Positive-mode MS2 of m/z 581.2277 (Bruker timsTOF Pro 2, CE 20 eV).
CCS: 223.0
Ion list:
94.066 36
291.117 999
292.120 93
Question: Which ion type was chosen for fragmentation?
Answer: [2M+H]+
Question: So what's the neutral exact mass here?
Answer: 290.1089
Question: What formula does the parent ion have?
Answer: C30H37N4O4S2+
Question: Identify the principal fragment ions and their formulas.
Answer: 94.066 C6H8N+
Question: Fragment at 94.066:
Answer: C6H8N+
Question: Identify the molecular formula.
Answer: C15H18N2O2S
Question: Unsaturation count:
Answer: 8
Question: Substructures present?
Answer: sulfone, aniline nitrogen, benzene ring, pyridine
Question: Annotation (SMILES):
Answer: CCS(=O)(=O)c1ccc(N(C)Cc2cccnc2)cc1
